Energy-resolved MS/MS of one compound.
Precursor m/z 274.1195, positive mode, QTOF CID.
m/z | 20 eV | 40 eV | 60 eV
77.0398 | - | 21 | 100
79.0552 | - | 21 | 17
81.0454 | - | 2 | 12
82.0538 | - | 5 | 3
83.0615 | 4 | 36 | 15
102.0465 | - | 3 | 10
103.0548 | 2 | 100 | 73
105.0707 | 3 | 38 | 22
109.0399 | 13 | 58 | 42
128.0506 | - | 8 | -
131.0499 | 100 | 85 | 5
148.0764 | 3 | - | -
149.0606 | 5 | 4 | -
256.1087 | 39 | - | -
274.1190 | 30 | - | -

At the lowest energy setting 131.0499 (C9H7O+) is the base peak; at the highest, 77.0398 (C6H5+) is.
Adduct	[M+H]+
Fragments	256.1087 C14H14N3O2+; 131.0499 C9H7O+; 109.0399 C5H5N2O+; 105.0707 C8H9+; 103.0548 C8H7+; 102.0465 C8H6+; 83.0615 C4H7N2+; 81.0454 C4H5N2+
Formula	C14H15N3O3
Smiles	c1(C(=O)NCCc2ccc(C(=O)O)cc2)ccnn1C
